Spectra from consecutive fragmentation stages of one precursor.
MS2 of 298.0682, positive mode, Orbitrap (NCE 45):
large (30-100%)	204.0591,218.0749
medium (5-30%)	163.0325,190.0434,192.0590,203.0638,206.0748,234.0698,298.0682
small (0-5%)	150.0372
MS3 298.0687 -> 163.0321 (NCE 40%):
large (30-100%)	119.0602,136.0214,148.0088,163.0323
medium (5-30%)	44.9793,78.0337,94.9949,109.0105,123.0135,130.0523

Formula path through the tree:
C12H16N3O2S2+ -(C4H9NO2S)-> C8H7N2S+
{"adduct": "[M+H]+", "formula": "C12H15N3O2S2", "smiles": "Cc1nc(N2CC(S(C)(=O)=O)C2)c2c(C)csc2n1"}
